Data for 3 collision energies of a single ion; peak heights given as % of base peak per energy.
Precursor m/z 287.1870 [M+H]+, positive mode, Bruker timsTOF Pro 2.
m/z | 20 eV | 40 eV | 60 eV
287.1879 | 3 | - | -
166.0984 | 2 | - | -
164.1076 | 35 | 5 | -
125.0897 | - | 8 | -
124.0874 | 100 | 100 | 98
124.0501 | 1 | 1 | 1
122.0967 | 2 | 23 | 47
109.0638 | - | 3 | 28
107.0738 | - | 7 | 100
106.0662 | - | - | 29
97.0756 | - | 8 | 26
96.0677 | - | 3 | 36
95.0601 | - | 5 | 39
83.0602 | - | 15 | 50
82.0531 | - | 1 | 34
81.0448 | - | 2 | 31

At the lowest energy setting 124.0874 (C6H10N3+) is the base peak; at the highest, 107.0738 (C7H9N+) is.
{"fragments": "164.1076 C10H14NO+; 124.0874 C6H10N3+; 122.0967 C8H12N+; 107.0738 C7H9N+; 106.0662 C7H8N+; 95.0601 C5H7N2+; 83.0602 C4H7N2+; 82.0531 C4H6N2+", "formula": "C16H22N4O", "smiles": "Cc1cccc(NC(=O)CC(C)Nc2cnn(C)c2)c1C"}
